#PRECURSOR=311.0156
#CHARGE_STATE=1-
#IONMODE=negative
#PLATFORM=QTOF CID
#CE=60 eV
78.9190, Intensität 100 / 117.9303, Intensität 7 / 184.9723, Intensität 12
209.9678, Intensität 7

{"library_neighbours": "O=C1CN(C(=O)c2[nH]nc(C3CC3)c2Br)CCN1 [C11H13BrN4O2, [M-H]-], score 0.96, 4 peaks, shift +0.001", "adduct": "[M-H]-", "formula": "C11H13BrN4O2", "fragments": "209.9678 C7H5BrN3-; 184.9723 C6H6BrN2-; 78.9190 Br-", "diagnostic_ions": "78.9190 = bromide", "smiles": "C1C(=O)N(C)CN1C(=O)c1[nH]nc(C2CC2)c1Br", "name": "1-(4-bromo-3-cyclopropyl-1H-pyrazole-5-carbonyl)-3-methylimidazolidin-4-one"}
